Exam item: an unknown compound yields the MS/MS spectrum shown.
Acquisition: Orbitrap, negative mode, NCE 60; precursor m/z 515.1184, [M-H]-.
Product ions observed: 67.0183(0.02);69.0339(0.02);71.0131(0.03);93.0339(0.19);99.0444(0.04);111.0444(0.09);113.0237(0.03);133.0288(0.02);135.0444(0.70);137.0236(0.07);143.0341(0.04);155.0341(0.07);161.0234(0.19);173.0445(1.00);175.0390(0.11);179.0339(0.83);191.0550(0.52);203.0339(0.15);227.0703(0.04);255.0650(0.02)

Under [M-H]-, neutral M equals 515.1184 + 1.0073 = 516.1257 Da.
Only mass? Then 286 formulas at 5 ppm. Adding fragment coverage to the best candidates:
C24H19F3N4O6 0.0 ppm, 100%
C19H25N4O11P -0.1 ppm, 100%
C22H16N10O6 +0.5 ppm, 100%
C25H24O12 -2.1 ppm, 100%
Equal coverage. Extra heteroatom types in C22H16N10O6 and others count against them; C25H24O12 stands (-2.1 ppm, RDBE 14).
Explained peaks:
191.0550 C7H11O6-, loss of C18H12O6; quinate
179.0339 C9H7O4-, loss of C16H16O8; caffeate
173.0445 C7H9O5-, loss of C18H14O7
135.0444 C8H7O2-, loss of C17H16O10
93.0339 C6H5O-, loss of C19H18O11
Fragments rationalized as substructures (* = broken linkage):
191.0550 *OC1C(O)CC(O*)(C(=O)O)CC1O
Taken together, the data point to 1,4-Dicaffeoylquinic acid (C25H24O12; O=C(C=Cc1ccc(O)c(O)c1)OC1C(O)CC(OC(=O)C=Cc2ccc(O)c(O)c2)(C(=O)O)CC1O).
Biosynthetic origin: Shikimates and Phenylpropanoids > Phenylpropanoids (C6-C3)
